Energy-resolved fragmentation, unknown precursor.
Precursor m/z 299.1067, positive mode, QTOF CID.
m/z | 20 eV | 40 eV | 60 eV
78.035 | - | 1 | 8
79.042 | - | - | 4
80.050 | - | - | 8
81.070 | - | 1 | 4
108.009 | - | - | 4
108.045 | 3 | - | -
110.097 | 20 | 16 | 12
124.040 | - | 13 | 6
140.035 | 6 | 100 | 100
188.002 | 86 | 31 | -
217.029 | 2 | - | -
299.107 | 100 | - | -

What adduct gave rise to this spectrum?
[M+H]+
Which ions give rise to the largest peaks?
188.002 C6H6NO4S+, 124.040 C6H6NO2+, 110.097 C7H12N+
Proposed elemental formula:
C13H18N2O4S
Annotated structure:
Cn1cc(S(=O)(=O)N2CC3CCCC3C2)cc1C(=O)O
